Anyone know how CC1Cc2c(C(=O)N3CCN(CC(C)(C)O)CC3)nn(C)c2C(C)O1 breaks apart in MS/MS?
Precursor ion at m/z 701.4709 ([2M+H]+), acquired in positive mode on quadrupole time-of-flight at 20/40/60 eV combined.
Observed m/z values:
DOMINANT [over 30%] | 351.239 [C18H31N4O3+]
INTERMEDIATE [5 to 30%] | 193.098 [C10H13N2O2+]; 333.228 [C18H29N4O2+]
MINOR [up to 5%] | 236.140 [C12H18N3O2+]
